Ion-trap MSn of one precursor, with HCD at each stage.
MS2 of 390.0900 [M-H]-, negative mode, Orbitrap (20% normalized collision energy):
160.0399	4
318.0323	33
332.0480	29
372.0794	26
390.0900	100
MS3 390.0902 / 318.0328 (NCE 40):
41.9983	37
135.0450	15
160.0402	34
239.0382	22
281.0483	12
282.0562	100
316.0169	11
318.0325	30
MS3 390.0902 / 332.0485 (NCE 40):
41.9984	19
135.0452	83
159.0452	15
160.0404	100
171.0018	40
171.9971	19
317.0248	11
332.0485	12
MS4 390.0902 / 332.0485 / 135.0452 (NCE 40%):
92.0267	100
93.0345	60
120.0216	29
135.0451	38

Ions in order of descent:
C20H18ClFNO4-, minus CH9FO2 gives C19H9ClNO2-
Suggest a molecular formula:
C20H19ClFNO4
Best-matching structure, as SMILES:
CC(=O)c1ccc2c(c1)C(NC(=O)c1ccc(F)c(Cl)c1)C(O)C(C)(C)O2
Proposed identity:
Tonabersat
